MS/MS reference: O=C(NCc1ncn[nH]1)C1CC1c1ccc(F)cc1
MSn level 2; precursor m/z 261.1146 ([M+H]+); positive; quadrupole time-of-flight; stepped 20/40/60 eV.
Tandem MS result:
99.068,25
109.046,26
115.055,37
125.040,22
133.046,23
135.062,39
145.046,73
163.056,100
